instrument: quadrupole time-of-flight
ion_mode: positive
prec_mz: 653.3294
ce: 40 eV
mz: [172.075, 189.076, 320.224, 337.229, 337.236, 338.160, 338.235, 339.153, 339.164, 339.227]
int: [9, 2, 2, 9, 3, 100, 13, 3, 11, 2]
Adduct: [2M+Na]+
Neutral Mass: 315.1695
Formula: C16H21N5O2
Fragments: 338.160 C16H21N5NaO2+
Smiles: CC(C)(C)n1cnc(NC(=O)NC2c3ccccc3CC2O)n1
